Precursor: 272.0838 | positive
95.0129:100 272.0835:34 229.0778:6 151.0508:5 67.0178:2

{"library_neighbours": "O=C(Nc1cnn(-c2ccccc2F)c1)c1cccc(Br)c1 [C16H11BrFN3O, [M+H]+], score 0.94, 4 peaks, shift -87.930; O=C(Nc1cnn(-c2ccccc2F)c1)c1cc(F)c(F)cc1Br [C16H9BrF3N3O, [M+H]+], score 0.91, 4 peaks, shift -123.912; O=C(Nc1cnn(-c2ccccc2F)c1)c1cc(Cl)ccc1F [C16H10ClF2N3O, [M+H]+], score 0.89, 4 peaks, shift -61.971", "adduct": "[M+H]+", "candidate_formulas": "C14H10FN3O2 (+3.0 ppm), C9H10F5N3O (+7.8 ppm), C7H7F2N9O (+8.7 ppm); 26 CHNOPSFCl formulas within 10 ppm", "formula": "C14H10FN3O2", "precursor_ion": "C14H11FN3O2+", "smiles": "O=C(Nc1cnn(-c2ccccc2F)c1)c1ccoc1", "instrument": "Bruker timsTOF Pro 2", "collision_energy": "stepped 20/40/60 eV", "ccs": "160.6"}
